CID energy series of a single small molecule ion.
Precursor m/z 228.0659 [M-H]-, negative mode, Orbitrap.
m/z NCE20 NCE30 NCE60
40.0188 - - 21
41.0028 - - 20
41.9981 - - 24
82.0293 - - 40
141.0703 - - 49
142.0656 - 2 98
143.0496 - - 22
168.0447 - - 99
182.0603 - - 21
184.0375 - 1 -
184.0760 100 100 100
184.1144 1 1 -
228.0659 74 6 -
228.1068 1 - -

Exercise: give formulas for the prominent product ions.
184.0760 C12H10NO-, 182.0603 C12H8NO-, 168.0447 C11H6NO-, 142.0656 C10H8N-, 41.9981 CNO-
Which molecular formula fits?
C13H11NO3
Any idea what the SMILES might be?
Cc1[nH]c(=O)c(C(=O)O)cc1-c1ccccc1
